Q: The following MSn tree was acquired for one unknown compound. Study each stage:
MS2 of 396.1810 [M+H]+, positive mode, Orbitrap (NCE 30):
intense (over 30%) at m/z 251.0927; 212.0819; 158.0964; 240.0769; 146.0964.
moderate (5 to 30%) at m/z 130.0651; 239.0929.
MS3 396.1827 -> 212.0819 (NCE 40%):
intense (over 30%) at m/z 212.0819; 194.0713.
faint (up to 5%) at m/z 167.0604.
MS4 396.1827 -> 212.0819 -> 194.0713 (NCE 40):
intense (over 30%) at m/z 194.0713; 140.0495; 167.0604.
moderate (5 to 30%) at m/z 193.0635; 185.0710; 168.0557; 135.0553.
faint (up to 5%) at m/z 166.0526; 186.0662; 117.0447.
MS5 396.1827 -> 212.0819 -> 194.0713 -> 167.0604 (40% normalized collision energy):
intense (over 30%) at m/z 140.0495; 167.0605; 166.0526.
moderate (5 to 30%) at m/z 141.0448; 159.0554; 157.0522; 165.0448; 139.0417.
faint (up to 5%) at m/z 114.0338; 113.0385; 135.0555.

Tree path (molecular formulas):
C24H22N5O+ -(C12H12N2)-> C12H10N3O+ -(H2O)-> C12H8N3+ -(CHN)-> C11H7N2+
Question: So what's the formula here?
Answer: C24H21N5O
Question: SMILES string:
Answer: O=C(c1cc(-c2cnc3[nH]ccc3c2)ccn1)N1CC2(CCC2)C1c1cccnc1
